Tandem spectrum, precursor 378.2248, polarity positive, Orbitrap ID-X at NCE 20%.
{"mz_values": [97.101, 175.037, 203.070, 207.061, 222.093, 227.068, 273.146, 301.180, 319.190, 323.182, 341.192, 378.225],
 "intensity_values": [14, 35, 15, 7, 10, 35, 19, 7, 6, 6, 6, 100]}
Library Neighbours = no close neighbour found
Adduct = [M+H]+
Formula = C19H30F3NO3
Precursor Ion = C19H31F3NO3+
Fragments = 273.146 C15H20F3O+, 227.068 C12H10F3O+, 203.070 C12H11O3+, 175.037 C8H6F3O+, 97.101 C7H13+
Rdbe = 4
Smiles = CCCCCCCOc1ccc(CCC(N)(CO)CO)cc1C(F)(F)F
Name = Amiselimod
